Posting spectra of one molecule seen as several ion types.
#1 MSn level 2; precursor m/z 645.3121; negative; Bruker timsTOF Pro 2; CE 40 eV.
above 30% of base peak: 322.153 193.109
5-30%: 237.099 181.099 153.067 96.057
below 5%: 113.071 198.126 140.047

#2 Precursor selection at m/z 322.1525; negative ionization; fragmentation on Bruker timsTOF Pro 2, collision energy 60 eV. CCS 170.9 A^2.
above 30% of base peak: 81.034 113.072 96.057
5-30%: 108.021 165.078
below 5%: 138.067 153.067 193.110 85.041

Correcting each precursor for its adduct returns 323.1597 from 645.3121 as [2M-H]-, 323.1598 from 322.1525 as [M-H]-.
Top-ranked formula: C14H21N5O4
Q: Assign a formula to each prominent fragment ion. from the [2M-H]- precursor, 322.153 C14H20N5O4-, 237.099 C10H13N4O3-, 193.109 C9H13N4O-, 181.099 C9H13N2O2-, 153.067 C7H9N2O2-
Proposed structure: CC(C)NC(=O)N1CCCC1C(=O)Nc1ccn(CC(=O)O)n1
